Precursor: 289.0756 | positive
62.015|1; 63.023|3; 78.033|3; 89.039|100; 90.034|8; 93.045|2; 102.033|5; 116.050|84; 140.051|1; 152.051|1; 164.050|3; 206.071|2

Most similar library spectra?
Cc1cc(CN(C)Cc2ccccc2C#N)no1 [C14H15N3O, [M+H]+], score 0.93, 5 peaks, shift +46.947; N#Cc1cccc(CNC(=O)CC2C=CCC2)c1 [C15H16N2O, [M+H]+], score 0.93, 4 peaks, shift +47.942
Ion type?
[M+H]+
Neutral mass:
288.0681
Give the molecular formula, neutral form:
C13H12N4O2S
Assign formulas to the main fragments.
116.050 C8H6N+, 102.033 C7H4N+, 90.034 C6H4N+, 89.039 C7H5+, 63.023 C5H3+
From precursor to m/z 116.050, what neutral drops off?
C5H7N3O2S
Propose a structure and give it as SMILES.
N#Cc1ccc(CNc2ncccc2S(N)(=O)=O)cc1
MS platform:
Bruker timsTOF Pro 2
Energy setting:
60 eV
Collision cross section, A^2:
169.2
